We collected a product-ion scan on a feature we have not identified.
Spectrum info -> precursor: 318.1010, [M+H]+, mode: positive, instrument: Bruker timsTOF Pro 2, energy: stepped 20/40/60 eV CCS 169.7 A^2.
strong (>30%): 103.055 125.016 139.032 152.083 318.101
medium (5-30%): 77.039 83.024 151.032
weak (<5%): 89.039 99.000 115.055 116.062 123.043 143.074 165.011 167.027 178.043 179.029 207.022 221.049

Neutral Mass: 317.0931
Fragments: 152.083 C7H10N3O+, 139.032 C8H8Cl+, 125.016 C7H6Cl+, 103.055 C8H7+, 77.039 C6H5+
Diagnostic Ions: 125.016 = chlorobenzyl, 77.039 = phenyl
Formula: C16H16ClN3O2
Rdbe: 10
Smiles: CCCc1nc(-c2noc(CCc3cccc(Cl)c3)n2)co1
